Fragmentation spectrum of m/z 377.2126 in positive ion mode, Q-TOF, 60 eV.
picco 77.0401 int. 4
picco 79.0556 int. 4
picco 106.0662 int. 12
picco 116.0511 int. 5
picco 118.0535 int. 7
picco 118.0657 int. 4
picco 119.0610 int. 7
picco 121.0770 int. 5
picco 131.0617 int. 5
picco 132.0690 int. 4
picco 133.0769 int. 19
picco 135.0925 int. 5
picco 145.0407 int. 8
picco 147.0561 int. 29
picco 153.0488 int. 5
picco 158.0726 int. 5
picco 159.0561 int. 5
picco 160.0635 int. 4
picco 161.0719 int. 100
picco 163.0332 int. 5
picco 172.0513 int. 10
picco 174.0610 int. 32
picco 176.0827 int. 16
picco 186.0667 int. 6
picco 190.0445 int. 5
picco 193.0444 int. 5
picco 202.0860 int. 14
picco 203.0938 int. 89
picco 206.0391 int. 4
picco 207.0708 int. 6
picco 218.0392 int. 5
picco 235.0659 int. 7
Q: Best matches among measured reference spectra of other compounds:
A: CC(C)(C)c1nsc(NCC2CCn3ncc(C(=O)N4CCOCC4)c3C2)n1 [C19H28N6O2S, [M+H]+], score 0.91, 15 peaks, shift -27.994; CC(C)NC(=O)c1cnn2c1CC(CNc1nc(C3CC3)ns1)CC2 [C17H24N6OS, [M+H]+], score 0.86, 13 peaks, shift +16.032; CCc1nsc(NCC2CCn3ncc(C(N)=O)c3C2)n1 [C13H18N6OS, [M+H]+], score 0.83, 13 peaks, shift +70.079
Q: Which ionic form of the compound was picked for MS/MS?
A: [M+H]+
Q: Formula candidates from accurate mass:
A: C20H31F3OS (+1.5 ppm), C17H32F4O2S (-1.6 ppm), C18H28N6OS (+2.1 ppm), C17H30ClFN4O2 (+3.2 ppm), C25H28O3 (+3.9 ppm); 51 CHNOPSFCl formulas within 10 ppm
Q: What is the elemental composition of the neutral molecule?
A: C18H28N6OS
Q: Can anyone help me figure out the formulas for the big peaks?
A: 176.0827 C9H10N3O+, 161.0719 C9H9N2O+, 147.0561 C8H7N2O+, 133.0769 C8H9N2+, 106.0662 C7H8N+
Q: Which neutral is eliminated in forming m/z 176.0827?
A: C9H19N3S
Q: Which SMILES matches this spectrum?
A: CC(C)NC(=O)c1cnn2c1CC(CNc1nc(C(C)(C)C)ns1)CC2
